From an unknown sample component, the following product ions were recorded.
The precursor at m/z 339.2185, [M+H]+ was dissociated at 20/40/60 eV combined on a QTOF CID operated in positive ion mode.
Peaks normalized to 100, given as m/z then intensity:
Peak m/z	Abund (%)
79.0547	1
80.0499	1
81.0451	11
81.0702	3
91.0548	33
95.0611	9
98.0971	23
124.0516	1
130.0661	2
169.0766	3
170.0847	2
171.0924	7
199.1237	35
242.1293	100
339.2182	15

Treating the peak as [M+H]+ leaves a neutral of 339.2185 - 1.0073 = 338.2112 Da.
Neutral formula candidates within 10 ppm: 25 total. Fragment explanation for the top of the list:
C20H26N4O +1.7 ppm, 100%
C10H24F2N10O +2.8 ppm, 83%
C12H30N6O3S +3.6 ppm, 70%
C13H23FN10 +6.2 ppm, 98%
C20H26N4O and C13H23FN10 explain the fragments about equally well. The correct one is C20H26N4O (+1.7 ppm, RDBE 10).
Fragment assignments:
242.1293 C14H16N3O+, loss of C6H11N
199.1237 C13H15N2+, loss of C7H12N2O
98.0971 C6H12N+, loss of C14H15N3O
95.0611 C5H7N2+, loss of C15H20N2O
91.0548 C7H7+, loss of C13H20N4O; benzyl/tropylium
81.0451 C4H5N2+, loss of C16H22N2O
Structural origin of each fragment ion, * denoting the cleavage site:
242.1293 *C(=O)NCc1nccn1CCCc1ccccc1
199.1237 *Cc1nccn1CCCc1ccccc1
98.0971 *N1CC2CCC1C2
91.0548 *Cc1ccccc1
The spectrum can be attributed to N-{[1-(3-phenylpropyl)-1H-imidazol-2-yl]methyl}-2-azabicyclo[2.2.1]heptane-2-carboxamide, C20H26N4O, O=C(NCc1nccn1CCCc1ccccc1)N1CC2CCC1C2.
